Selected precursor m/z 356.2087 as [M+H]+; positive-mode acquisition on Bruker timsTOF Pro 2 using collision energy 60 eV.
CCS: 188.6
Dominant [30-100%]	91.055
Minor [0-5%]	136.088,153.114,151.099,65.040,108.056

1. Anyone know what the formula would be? C19H25N5O2
2. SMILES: O=C(C1CN(Cc2ccccc2)CCO1)N1CCC(c2nnc[nH]2)CC1
